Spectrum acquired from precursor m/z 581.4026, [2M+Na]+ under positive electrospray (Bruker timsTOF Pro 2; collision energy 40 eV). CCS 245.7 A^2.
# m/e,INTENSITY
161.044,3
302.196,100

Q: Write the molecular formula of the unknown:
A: C14H25N5O
Q: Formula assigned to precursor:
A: C28H50N10NaO2+
Q: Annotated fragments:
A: 302.196 C14H25N5NaO+
Q: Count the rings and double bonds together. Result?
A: 5
Q: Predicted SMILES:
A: CC(C)C1CCCN(C(=O)NCc2ncn(C)n2)CC1
Q: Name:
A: N-[(1-methyl-1H-1,2,4-triazol-3-yl)methyl]-4-(propan-2-yl)azepane-1-carboxamide
